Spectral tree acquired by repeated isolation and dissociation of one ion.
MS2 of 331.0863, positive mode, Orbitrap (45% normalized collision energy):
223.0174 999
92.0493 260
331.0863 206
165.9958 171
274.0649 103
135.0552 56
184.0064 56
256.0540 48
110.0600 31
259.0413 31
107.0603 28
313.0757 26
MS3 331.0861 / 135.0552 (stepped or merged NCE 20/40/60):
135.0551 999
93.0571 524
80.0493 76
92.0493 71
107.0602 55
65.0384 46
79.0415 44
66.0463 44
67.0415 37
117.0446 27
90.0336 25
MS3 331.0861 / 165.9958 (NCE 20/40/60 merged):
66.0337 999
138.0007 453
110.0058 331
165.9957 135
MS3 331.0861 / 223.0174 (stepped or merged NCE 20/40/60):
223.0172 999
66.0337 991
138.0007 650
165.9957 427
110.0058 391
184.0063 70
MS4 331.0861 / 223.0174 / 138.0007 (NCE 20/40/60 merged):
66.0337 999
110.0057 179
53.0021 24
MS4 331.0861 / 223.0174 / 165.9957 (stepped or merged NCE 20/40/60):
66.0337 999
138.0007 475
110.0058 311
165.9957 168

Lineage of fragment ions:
C15H15N4O3S+, minus C8H8N2O2S gives C7H7N2O+
C15H15N4O3S+, minus C8H11N3O gives C7H4NO2S+
C15H15N4O3S+, minus C6H8N2 gives C9H7N2O3S+, minus C2H3NO gives C7H4NO2S+
1. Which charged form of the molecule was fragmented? [M+H]+
2. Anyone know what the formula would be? C15H14N4O3S
3. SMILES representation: Cn1c(=O)c2cc(C(=O)NCc3cccnc3)sc2n(C)c1=O
